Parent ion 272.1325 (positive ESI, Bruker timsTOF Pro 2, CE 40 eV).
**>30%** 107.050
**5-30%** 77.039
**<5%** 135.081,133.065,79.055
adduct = [M+H]+
formula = C13H21NO3S
smiles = CCCCS(=O)(=O)NCCCc1ccc(O)cc1
